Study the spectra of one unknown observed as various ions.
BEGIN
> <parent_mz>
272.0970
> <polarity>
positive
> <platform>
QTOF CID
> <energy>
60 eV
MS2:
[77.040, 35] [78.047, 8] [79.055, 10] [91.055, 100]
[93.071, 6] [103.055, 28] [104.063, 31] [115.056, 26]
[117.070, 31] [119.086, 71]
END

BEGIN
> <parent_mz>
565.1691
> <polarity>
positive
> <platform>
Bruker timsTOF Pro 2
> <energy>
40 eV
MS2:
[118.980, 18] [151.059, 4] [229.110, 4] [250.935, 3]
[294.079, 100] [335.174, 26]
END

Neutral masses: 271.0897 from 272.0970 as [M+H]+; 271.0899 from 565.1691 as [2M+Na]+.
Q: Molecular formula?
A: C13H13N5S
Q: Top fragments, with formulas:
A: from the [2M+Na]+ precursor, 294.079 C13H13N5NaS+; 151.059 C9H11S+
Q: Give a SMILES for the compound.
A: Cc1ccc(C)c(CSc2ccc3nnnn3n2)c1
